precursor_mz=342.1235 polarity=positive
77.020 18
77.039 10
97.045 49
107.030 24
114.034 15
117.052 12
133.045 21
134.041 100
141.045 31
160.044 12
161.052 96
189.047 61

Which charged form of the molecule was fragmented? [M+H]+. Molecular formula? C16H15F4N3O. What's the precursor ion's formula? C16H16F4N3O+. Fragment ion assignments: 189.047 C10H6FN2O+, 134.041 C8H5FN+, 117.052 C6H7F2+, 97.045 C6H6F+, 77.020 C3H3F2+. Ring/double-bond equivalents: 9. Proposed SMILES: c1ccn(-c2ccc(C(=O)N3CCCC(C(F)(F)F)C3)cc2F)n1. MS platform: Bruker timsTOF Pro 2. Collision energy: 60 eV.
